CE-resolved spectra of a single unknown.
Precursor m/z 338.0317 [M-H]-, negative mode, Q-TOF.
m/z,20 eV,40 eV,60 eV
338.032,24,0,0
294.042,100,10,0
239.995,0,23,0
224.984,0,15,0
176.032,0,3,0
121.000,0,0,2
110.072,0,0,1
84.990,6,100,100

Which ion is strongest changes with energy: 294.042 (C11H11F3NO3S-) at the low end, 84.990 (CF3O-) at the high end.
Question: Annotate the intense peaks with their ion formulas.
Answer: 294.042 C11H11F3NO3S-; 239.995 C7H5F3NO3S-; 224.984 C7H4F3O3S-; 84.990 CF3O-
Question: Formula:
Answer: C12H12F3NO5S
Question: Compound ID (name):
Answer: 1-[2-(trifluoromethoxy)benzenesulfonyl]pyrrolidine-3-carboxylic acid
Question: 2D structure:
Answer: O=C(O)C1CCN(S(=O)(=O)c2ccccc2OC(F)(F)F)C1
